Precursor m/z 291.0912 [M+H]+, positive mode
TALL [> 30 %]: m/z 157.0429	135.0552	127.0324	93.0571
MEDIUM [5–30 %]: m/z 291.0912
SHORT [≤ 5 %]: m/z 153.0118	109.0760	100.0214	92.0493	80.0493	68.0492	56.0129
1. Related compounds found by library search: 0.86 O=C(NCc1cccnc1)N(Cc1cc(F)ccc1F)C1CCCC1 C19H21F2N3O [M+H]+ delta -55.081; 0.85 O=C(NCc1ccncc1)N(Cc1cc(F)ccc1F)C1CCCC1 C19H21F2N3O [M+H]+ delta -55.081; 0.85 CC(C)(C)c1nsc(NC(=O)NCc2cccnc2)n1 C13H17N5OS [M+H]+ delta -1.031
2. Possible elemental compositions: C13H14N4O2S (+0.6 ppm), C10H21ClFO4P (-3.7 ppm), C7H17Cl2FN6O (+4.9 ppm); 23 CHNOPSFCl formulas within 5 ppm
3. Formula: C13H14N4O2S
4. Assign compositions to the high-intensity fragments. 157.0429 C6H9N2OS+; 135.0552 C7H7N2O+; 127.0324 C5H7N2S+
5. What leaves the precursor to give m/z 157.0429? C7H6N2O
6. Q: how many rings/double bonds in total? 9
7. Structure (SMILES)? O=C(NCc1cccnc1)Nc1nc2c(s1)COCC2
8. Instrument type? Orbitrap ID-X
9. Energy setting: merged NCE 15/20/60
